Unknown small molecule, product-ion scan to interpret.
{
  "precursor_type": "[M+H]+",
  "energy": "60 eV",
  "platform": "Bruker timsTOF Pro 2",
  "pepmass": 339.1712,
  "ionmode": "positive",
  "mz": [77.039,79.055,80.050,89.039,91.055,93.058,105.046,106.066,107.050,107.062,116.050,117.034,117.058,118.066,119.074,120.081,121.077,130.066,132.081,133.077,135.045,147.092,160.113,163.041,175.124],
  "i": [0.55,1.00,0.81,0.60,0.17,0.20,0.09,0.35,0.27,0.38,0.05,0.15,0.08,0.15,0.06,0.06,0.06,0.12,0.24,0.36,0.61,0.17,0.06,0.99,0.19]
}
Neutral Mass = 338.1630
Precursor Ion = C20H23N2O3+
Diagnostic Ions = 77.039 = phenyl
Formula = C20H22N2O3
Groups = carboxylic acid, amide, benzene ring, pyridine
Smiles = O=C(O)Cc1cccc(C(=O)N2CCCCCC2c2ccncc2)c1
